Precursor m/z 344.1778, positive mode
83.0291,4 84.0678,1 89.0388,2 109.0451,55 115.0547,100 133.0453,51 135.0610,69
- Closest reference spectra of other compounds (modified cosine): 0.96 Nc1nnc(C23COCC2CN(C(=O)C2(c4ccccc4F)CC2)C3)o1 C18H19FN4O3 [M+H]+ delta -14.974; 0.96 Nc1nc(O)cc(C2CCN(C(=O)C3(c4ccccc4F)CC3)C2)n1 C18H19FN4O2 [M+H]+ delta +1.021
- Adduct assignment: [M+H]+
- Formulas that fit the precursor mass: C13H28Cl2FN5 (-0.2 ppm), C16H23F2N3O3 (-0.7 ppm), C19H22FN3O2 (+2.7 ppm), C15H28ClF2NO3 (-6.0 ppm); 44 CHNOPSFCl formulas within 10 ppm
- Formula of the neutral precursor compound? C19H22FN3O2
- Signature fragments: 109.0451 = fluorobenzyl
- Tentative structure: Cc1cc(CN2CCN(C(=O)C3(c4ccc(F)cc4)CC3)CC2)no1
- Instrument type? Bruker timsTOF Pro 2
- Which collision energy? 60 eV
- Collision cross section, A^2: 183.6
